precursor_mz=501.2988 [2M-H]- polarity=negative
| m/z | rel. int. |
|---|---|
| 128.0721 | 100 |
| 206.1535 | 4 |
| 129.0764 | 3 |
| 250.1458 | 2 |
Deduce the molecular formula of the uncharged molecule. C14H21NO3. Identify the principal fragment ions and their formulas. 206.1535 C13H20NO-, 128.0721 C6H10NO2-. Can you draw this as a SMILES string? O=C(O)C1CCCN(C(=O)C=C2CCCCC2)C1. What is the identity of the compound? 1-(2-cyclohexylideneacetyl)piperidine-3-carboxylic acid. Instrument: Bruker timsTOF Pro 2. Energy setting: 60 eV. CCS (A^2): 225.5.
